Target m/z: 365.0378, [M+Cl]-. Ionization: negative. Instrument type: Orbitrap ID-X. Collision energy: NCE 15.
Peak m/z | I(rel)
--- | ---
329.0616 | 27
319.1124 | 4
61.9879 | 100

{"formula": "C16H12ClFN4O", "fragments": "329.0616 C16H11ClFN4O-", "groups": "amide; benzene ring; pyridine; pyrazole; aryl fluoride; aryl chloride", "smiles": "O=C(NCc1ccc(F)c(Cl)c1)c1ccc(-n2cccn2)nc1"}
